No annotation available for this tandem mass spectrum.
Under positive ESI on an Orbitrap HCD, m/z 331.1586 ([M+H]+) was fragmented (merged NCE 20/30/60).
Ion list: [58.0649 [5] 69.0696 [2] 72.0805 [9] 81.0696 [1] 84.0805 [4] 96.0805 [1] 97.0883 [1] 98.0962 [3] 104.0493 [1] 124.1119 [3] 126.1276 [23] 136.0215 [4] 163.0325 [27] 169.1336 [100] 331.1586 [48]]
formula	C17H22N4OS
smiles	CCN1CCC(CNC(=O)c2nc(-c3ccccc3)ns2)CC1
